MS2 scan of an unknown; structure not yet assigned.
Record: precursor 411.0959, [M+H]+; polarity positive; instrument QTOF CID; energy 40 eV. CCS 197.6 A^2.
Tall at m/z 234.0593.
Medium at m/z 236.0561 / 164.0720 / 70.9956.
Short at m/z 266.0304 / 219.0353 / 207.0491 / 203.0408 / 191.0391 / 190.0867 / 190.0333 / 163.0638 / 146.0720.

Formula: C20H18N4O2S2
Smiles: COc1ccc(-c2nc(CSc3ncn(-c4ccccc4)n3)cs2)cc1OC
